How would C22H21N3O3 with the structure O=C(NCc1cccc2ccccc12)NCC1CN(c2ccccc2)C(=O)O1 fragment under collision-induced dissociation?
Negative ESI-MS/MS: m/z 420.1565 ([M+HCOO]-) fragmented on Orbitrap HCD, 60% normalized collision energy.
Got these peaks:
41.9980;14% <CNO->,44.9977;100% <CHO2->,92.0499;20% <C6H6N->
141.0703;2% <C11H9->,147.0919;16%
